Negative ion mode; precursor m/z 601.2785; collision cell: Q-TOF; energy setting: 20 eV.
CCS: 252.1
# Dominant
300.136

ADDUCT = [2M-H]-
NEUTRAL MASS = 301.1426
FORMULA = C16H19N3O3
